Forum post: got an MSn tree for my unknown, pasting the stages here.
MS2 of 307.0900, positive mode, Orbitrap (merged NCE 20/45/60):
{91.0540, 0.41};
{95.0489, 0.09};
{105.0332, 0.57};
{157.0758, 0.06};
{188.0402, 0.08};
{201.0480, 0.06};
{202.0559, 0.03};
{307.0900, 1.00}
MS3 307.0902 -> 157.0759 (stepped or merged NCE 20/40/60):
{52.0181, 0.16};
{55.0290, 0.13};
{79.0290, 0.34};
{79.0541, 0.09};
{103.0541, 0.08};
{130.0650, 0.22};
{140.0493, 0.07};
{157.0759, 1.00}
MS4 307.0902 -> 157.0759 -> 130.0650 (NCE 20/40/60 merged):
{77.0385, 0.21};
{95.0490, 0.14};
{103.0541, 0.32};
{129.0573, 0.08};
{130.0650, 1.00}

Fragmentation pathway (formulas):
C18H15N2OS+ -(C8H6OS)-> C10H9N2+ -(CHN)-> C9H8N+
1. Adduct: [M+H]+
2. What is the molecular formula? C18H14N2OS
3. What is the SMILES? O=C(CSc1ccc(-c2ccccc2)nn1)c1ccccc1
